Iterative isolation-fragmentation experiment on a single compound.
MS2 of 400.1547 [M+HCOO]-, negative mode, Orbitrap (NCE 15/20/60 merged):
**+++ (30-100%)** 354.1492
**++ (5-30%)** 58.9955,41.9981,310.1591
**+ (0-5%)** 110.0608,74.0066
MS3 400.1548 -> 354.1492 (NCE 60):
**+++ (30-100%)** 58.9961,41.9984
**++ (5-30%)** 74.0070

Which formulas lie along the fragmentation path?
C17H26N3O6S- -(CH2O2)-> C16H24N3O4S-
formula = C16H25N3O4S
smiles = O=C(NC1CSC(C(=O)O)C1)C1CCN(C(=O)N2CCCC2)CC1
name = rac-(2R,4R)-4-[1-(pyrrolidine-1-carbonyl)piperidine-4-amido]thiolane-2-carboxylic acid
